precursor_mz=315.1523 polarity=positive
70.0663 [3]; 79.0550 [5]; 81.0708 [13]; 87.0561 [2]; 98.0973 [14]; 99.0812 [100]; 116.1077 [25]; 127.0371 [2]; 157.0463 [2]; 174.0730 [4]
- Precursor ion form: [M+H]+
- Which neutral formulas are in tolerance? C15H20F2N2O3 (+2.6 ppm), C14H25ClF2O3 (-3.2 ppm), C15H23ClF4 (+8.2 ppm), C10H23FN4O4S (+8.3 ppm); 39 CHNOPSFCl formulas within 10 ppm
- Formula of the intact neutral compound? C15H20F2N2O3
- Suggested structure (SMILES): CC(NC(=O)NCCOc1ccc(F)c(F)c1)C1CCCO1
- Instrument: Bruker timsTOF Pro 2
- Energy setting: 40 eV
- CCS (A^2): 170.8
